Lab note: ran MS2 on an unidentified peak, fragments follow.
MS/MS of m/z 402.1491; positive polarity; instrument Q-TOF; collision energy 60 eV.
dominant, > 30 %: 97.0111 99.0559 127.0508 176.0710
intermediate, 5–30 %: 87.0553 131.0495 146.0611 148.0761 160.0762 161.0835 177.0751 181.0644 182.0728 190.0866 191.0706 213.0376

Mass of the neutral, [M+H]+ basis: 402.1491 - 1.0073 = 401.1418 Da
Taking C20H23N3O4S from the 135 candidates at 10 ppm (+2.2 ppm error, RDBE 11).
Fragment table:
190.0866 C11H12NO2+, loss of C9H12N2O2S
176.0710 C10H10NO2+, loss of C10H14N2O2S
160.0762 C10H10NO+, loss of C10H14N2O3S
127.0508 C5H7N2O2+, loss of C15H17NO2S
99.0559 C4H7N2O+, loss of C16H17NO3S
97.0111 C5H5S+, loss of C15H19N3O4
87.0553 C3H7N2O+, loss of C17H17NO3S
Candidate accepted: COc1cc2c(cc1OC)C(c1cccs1)N(CC(=O)N1CCNC1=O)CC2, C20H23N3O4S.
